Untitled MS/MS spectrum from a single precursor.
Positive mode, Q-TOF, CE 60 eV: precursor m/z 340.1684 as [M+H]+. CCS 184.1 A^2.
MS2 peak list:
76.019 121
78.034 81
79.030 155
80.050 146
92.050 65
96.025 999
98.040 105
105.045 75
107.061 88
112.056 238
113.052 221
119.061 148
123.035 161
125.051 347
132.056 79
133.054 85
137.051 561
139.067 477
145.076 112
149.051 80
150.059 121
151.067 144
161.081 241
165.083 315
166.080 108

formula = C17H18FN7
smiles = Fc1cccnc1N1CCN(c2ccc3nnc(C4CC4)n3n2)CC1
